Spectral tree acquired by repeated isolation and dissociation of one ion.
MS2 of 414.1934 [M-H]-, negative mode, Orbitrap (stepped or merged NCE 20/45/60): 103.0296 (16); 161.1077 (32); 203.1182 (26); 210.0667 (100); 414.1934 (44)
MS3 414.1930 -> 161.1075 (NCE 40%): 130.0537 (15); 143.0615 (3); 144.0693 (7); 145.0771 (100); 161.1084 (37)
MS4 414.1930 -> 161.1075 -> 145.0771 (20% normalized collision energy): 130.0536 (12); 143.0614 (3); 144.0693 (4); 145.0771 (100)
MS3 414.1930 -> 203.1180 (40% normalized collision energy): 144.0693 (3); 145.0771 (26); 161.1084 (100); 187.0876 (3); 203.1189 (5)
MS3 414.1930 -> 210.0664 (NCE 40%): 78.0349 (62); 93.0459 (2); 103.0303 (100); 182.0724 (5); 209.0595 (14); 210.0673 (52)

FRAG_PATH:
C24H24N5O2- -(C14H11N3O2)-> C10H13N2- -(CH4)-> C9H9N2-
C24H24N5O2- -(C12H9N3O)-> C12H15N2O-
C24H24N5O2- -(C12H16N2O)-> C12H8N3O-
Formula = C24H25N5O2
Smiles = CC(=O)N1CC(C)(C)c2ccc(NC(=O)c3cccnc3NCc3ccncc3)cc21
